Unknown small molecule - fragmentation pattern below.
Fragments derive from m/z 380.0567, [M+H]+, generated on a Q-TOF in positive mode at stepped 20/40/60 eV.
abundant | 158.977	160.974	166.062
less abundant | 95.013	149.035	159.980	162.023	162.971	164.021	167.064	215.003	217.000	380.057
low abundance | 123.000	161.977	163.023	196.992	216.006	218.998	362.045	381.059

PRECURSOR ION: C17H16Cl2N3O3+
FRAGMENTS: 215.003 C10H9Cl2O+; 166.062 C7H8N3O2+; 162.023 C10H7Cl+; 158.977 C7H5Cl2+; 149.035 C7H5N2O2+
FORMULA: C17H15Cl2N3O3
NAME: 4-(3,4-dichlorophenyl)-N-{[5-(furan-2-yl)-1,2,4-oxadiazol-3-yl]methyl}butanamide
SMILES: O=C(CCCc1ccc(Cl)c(Cl)c1)NCc1noc(-c2ccco2)n1
